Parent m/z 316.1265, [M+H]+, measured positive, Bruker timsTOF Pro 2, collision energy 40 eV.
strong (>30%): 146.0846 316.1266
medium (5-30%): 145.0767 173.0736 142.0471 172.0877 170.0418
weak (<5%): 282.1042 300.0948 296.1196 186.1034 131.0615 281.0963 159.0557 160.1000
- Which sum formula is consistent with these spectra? C17H15F2N3O
- Identify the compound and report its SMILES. Cc1nc2cc(C(=O)N(C)c3cc(F)ccc3F)ccc2n1C
